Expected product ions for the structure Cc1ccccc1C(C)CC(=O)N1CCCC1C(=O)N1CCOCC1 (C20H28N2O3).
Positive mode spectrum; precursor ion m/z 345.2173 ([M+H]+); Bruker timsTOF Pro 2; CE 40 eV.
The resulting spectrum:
mz <- c(70.0645, 98.0960, 105.0340, 119.0876, 120.0463, 131.0869, 152.0805, 159.0804, 185.1288)
intensity <- c(96, 6, 5, 100, 3, 8, 3, 5, 7)
ion <- c("C4H8N+", "C6H12N+", "C7H5O+", "C9H11+", "C7H6NO+", "C10H11+", NA, "C11H11O+", "C9H17N2O2+")
CCS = 181.9
